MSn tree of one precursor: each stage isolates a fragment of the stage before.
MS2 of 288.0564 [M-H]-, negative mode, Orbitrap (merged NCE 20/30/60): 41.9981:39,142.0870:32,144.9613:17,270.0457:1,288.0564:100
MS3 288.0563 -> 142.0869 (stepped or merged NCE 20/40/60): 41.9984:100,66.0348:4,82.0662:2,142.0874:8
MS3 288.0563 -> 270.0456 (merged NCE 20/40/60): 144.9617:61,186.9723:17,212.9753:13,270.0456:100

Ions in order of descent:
C13H16Cl2NO2- -(C6H4Cl2)-> C7H12NO2-
C13H16Cl2NO2- -(H2O)-> C13H14Cl2NO-
formula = C13H17Cl2NO2
smiles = CC(C)CC(CO)NC(=O)c1cc(Cl)cc(Cl)c1
